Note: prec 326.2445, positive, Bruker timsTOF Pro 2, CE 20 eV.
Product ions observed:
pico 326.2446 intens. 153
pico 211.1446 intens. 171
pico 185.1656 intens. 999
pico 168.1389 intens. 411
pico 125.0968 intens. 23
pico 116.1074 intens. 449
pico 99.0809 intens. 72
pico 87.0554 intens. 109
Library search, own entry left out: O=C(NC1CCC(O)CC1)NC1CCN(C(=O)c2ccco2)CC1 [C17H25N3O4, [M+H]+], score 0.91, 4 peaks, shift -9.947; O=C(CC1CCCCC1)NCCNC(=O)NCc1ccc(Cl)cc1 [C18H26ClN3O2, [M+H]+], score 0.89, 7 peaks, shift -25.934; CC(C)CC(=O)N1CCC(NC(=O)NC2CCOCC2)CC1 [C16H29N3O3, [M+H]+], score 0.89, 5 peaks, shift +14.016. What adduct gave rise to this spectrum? [M+H]+. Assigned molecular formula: C17H31N3O3. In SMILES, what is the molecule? CC(NC(=O)NCCNC(=O)CC1CCCCC1)C1CCCO1.
